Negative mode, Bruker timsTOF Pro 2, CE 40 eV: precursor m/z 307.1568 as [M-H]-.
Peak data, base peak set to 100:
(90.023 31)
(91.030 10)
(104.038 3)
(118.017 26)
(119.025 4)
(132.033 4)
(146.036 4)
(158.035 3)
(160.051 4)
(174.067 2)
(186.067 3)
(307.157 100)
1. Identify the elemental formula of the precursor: C18H19N4O-
2. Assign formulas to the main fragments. 118.017 C6H2N2O-, 91.030 C5H3N2-, 90.023 C5H2N2-
3. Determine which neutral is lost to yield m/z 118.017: C12H17N2
4. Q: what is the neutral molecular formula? C18H20N4O
5. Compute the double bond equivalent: 11
6. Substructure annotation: amide, aniline nitrogen, nitrile, benzene ring, piperazine
7. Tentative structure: Cc1cccc(N2CCN(C(=O)c3c[nH]c(C#N)c3)CC2)c1C
8. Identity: 4-[4-(2,3-dimethylphenyl)piperazine-1-carbonyl]-1H-pyrrole-2-carbonitrile
